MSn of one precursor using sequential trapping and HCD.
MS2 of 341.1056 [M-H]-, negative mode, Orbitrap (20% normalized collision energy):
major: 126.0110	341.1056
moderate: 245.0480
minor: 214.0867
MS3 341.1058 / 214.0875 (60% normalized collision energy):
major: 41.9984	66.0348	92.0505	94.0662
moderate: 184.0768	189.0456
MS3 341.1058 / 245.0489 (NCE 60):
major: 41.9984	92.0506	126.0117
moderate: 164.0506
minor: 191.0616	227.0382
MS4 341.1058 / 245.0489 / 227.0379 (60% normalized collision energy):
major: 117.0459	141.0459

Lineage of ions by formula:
C19H18ClN2O2-, minus C6H6ClN gives C13H12NO2-
C19H18ClN2O2-, minus C6H8O gives C13H10ClN2O-, minus H2O gives C13H8ClN2-
1. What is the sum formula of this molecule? C19H19ClN2O2
2. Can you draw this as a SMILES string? O=C(Nc1ccc(Cl)cc1)c1ccccc1NC(=O)C1CCCC1
